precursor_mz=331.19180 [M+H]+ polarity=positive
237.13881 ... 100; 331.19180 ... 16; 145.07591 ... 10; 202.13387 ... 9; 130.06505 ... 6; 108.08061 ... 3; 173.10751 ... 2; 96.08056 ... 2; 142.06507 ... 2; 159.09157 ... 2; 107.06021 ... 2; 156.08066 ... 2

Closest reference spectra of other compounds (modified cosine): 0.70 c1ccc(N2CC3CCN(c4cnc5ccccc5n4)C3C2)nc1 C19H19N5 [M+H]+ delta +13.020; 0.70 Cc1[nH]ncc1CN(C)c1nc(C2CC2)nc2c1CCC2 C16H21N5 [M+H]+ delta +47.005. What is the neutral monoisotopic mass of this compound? 330.1844. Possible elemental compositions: C21H22N4 (+0.2 ppm), C8H21F3N10O (-2.0 ppm), C11H28FN4O4P (+3.9 ppm), C8H27ClN10S (+4.8 ppm); 17 CHNOPSFCl formulas within 5 ppm. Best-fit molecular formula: C21H22N4. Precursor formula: C21H23N4+. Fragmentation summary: 237.13881 C16H17N2+; 202.13387 C12H16N3+; 145.07591 C9H9N2+; 130.06505 C9H8N+. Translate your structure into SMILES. c1ccc(N2CC3CCN(Cc4ccnc5ccccc45)C3C2)nc1. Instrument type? Orbitrap ID-X. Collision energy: 30% (normalized).
